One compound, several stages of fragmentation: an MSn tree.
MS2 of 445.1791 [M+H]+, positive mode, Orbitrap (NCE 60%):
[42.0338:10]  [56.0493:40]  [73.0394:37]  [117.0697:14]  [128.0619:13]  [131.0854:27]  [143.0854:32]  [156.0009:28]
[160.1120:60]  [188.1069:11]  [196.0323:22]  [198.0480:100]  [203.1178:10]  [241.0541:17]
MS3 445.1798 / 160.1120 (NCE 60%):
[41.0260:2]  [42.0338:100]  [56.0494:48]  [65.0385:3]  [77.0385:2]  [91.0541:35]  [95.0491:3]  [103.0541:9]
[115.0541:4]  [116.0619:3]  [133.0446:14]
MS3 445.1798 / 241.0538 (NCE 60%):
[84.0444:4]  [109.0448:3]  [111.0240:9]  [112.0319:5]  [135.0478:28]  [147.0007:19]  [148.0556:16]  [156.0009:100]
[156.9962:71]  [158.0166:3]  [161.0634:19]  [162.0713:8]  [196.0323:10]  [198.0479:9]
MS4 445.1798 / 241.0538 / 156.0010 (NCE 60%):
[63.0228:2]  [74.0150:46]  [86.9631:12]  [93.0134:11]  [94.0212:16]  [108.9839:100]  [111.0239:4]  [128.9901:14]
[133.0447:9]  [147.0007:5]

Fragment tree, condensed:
C23H27ClFN4O2+, minus C12H13ClFN3O2 gives C11H14N+
C23H27ClFN4O2+, minus C12H16N2O gives C11H11ClFN2O+, minus C4H7NO gives C7H4ClFN+
formula: C23H26ClFN4O2
smiles: c1cc(Cl)c(F)cc1N1CCC(NC(=O)N2CCC(C(N)=O)(c3ccccc3)CC2)C1
